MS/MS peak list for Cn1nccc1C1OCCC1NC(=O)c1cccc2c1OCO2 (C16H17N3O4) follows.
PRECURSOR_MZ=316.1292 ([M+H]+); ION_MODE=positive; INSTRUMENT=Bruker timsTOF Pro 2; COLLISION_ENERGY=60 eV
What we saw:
strong (>30%): 149.024
medium (5-30%): 83.061 95.061 109.040 121.029 151.087
weak (<5%): 77.039 93.034
